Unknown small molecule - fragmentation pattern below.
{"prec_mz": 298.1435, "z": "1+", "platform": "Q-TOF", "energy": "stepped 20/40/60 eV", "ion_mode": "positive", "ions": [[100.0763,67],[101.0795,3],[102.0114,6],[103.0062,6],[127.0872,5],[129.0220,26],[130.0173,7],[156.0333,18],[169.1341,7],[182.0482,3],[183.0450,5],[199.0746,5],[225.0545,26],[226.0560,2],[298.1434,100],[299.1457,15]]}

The [M+H]+ assignment implies a neutral mass of 298.1435 - 1.0073 = 297.1362 Da.
At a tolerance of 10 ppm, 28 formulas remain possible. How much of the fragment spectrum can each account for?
C8H17F2N7O3 +0.4 ppm, 90%
C13H20ClN5O +2.0 ppm, 90%
C11H19N7OS -3.2 ppm, 90%
Fragment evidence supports C13H20ClN5O and C8H17F2N7O3 equally; accepted formula C13H20ClN5O at +2.0 ppm with RDBE 6.
Subformula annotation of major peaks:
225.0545 C9H10ClN4O+, loss of C4H11N
183.0450 C7H8ClN4+, loss of C6H13NO
169.1341 C9H17N2O+, loss of C4H4ClN3
156.0333 C6H7ClN3+, loss of C7H14N2O
130.0173 C4H5ClN3+, loss of C9H16N2O
127.0872 C6H11N2O+, loss of C7H10ClN3
100.0763 C5H10NO+, loss of C8H11ClN4
Bond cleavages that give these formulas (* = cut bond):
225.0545 *C(=O)N1CCN(c2ncncc2Cl)CC1
169.1341 *CCN(CC*)C(=O)N(C)C(C)C
130.0173 *N(*)c1ncncc1Cl
100.0763 *C(=O)N(C)C(C)C
This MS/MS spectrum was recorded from c1(N2CCN(C(=O)N(C)C(C)C)CC2)ncncc1Cl, which has the formula C13H20ClN5O.
